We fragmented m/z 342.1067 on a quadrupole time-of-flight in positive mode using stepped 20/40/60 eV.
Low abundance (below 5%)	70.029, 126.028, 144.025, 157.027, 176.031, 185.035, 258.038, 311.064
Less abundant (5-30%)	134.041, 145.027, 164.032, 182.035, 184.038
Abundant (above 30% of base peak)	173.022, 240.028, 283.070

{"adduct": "[M+H]+", "neutral_mass": "341.0987", "precursor_ion": "C15H15F3N3O3+", "fragments": "311.064 C14H10F3N2O3+; 283.070 C13H10F3N2O2+; 240.028 C11H5F3NO2+; 184.038 C9H5F3N+; 145.027 C7H4F3+", "neutral_losses": "CH5N (methylamine) to 311.064", "formula": "C15H14F3N3O3", "rdbe": "9", "groups": "amide, benzene ring, trifluoromethyl", "smiles": "CNC(=O)C(C)NC(=O)c1cc(-c2ccccc2C(F)(F)F)on1"}
